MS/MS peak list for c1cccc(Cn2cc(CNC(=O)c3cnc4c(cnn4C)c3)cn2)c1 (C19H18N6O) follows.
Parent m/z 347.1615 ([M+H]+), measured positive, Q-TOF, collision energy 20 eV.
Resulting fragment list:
mz,intensity,formula
81.0454,2,C4H5N2+
91.0550,100,C7H7+
159.0922,17,C10H11N2+
160.0511,5,C8H6N3O+
171.0921,15,C11H11N2+
189.0774,6,C9H9N4O+
224.1190,9,
267.1247,10,
347.1622,51,C19H19N6O+
CCS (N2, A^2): 194.6
